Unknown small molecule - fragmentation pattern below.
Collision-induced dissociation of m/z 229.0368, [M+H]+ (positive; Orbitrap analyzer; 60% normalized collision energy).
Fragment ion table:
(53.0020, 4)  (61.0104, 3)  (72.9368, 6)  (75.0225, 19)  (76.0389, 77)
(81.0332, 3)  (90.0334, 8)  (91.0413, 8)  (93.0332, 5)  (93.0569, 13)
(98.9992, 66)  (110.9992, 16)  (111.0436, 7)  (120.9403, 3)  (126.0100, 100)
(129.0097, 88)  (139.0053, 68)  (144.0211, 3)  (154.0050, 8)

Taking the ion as [M+H]+, the neutral mass is 229.0368 - 1.0073 = 228.0295 Da.
8 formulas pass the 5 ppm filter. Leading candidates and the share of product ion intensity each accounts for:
C7H5FN4O4 +0.2 ppm, 80%
C5H7F3N4OS +1.1 ppm, 28%
C7H11ClF2N2S -1.9 ppm, 17%
C8H9N2O4P -2.1 ppm, 97%
C9H9ClN2O3 -2.8 ppm, 98%
Candidates C9H9ClN2O3 and C8H9N2O4P explain the spectrum equally; C9H9ClN2O3 is correct (-2.8 ppm, RDBE 6).
Peak-by-peak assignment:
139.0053 C6H4ClN2+, loss of C3H6O3
126.0100 C6H5ClN+, loss of C3H5NO3
110.9992 C6H4Cl+, loss of C3H6N2O3
76.0389 C2H6NO2+, loss of C7H4ClNO
75.0225 C6H3+, loss of C3H7ClN2O3
Assigned: 2-{[(3-chlorophenyl)carbamoyl]amino}acetic acid / C9H9ClN2O3 / O=C(O)CNC(=O)Nc1cccc(Cl)c1
